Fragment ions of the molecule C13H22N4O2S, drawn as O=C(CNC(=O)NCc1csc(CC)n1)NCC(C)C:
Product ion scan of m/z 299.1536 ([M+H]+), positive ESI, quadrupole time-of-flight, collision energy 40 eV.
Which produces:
INTENSE	126.0375 [C6H8NS+]
MODERATE	131.1182 [C6H15N2O+]	169.0427 [C7H9N2OS+]
FAINT	70.9960
